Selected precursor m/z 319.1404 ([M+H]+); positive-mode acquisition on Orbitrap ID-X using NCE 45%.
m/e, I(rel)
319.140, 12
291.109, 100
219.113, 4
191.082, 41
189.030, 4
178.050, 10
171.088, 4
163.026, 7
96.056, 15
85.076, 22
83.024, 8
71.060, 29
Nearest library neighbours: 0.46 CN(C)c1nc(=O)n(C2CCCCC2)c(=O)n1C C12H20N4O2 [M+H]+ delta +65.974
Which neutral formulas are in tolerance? C15H18N4O4 (+1.0 ppm), C13H20F2N4OS (+1.7 ppm), C11H25F2N2O2PS (-3.5 ppm), C12H25ClF2N2OS (-4.1 ppm), C17H25Cl2F (+4.4 ppm); 23 CHNOPSFCl formulas within 5 ppm
Determine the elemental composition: C15H18N4O4
2D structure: O(C)c1nc(Oc2ccc(C(=O)OCC)cc2)nc(N(C)C)n1
